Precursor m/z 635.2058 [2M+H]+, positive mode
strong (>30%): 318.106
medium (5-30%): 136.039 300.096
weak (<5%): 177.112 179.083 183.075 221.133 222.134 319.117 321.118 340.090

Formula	C13H14F3N3O3
Smiles	Cc1cncc(C(=O)NC2CCN(CC(F)(F)F)C2=O)c1O
Instrument	Bruker timsTOF Pro 2
Collision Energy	40 eV
Ccs	230.1
